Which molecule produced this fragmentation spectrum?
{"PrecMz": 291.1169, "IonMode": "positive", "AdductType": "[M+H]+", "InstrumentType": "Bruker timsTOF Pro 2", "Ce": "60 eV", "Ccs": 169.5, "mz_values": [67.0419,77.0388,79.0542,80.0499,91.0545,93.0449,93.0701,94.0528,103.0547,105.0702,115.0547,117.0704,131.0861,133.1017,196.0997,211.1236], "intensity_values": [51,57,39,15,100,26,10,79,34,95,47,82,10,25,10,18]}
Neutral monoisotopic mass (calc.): 290.1089
Precursor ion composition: C15H19N2O2S+
Annotate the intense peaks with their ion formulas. 117.0704 C9H9+, 115.0547 C9H7+, 94.0528 C5H6N2+, 93.0449 C5H5N2+, 77.0388 C6H5+
The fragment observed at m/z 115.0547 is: C9H7+
Which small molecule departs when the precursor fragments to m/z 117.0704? C6H10N2O2S
Key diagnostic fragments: 77.0388 = phenyl
What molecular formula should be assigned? C15H18N2O2S
How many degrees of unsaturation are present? 8
Q: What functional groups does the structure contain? aniline nitrogen; sulfonamide; benzene ring; pyridine
Write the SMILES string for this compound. Cc1cc(C)c(C)c(S(=O)(=O)Nc2ccncc2)c1C
